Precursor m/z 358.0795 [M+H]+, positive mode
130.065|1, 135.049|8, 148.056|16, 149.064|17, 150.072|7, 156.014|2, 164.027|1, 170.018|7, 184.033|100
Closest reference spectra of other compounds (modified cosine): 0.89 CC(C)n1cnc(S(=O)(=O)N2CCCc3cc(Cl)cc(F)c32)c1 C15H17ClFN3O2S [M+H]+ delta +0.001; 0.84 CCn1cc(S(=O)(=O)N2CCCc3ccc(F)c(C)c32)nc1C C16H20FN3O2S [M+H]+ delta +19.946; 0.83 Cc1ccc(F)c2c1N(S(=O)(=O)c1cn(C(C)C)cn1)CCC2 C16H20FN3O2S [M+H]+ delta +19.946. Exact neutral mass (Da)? 357.0714. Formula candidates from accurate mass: C11H19NO10S (-2.1 ppm), C15H17ClFN3O2S (+2.3 ppm), C11H15F4N5S2 (+4.8 ppm), C10H15ClF3N7S (-7.9 ppm); 115 CHNOPSFCl formulas within 10 ppm. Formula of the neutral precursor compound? C15H17ClFN3O2S. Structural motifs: aniline nitrogen, sulfonamide, benzene ring, imidazole, aryl fluoride, aryl chloride. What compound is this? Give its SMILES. CC(C)n1cnc(S(=O)(=O)N2CCCc3c(Cl)ccc(F)c32)c1. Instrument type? Bruker timsTOF Pro 2. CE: 60 eV. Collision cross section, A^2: 179.9.
